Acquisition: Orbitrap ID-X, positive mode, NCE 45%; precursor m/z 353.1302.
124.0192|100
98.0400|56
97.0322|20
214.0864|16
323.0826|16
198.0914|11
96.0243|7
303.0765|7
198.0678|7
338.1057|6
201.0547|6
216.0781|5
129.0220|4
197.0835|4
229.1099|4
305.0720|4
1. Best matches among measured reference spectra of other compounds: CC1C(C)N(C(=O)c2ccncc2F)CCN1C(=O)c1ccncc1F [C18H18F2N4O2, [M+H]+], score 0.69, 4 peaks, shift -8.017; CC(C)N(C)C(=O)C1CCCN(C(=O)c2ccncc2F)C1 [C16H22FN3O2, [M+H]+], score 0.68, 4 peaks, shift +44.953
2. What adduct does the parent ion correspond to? [M+H]+
3. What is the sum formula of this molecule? C20H17FN2O3
4. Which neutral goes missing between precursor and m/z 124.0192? C14H15NO2
5. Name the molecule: Synta66
6. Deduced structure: COc1ccc(OC)c(-c2ccc(NC(=O)c3ccncc3F)cc2)c1
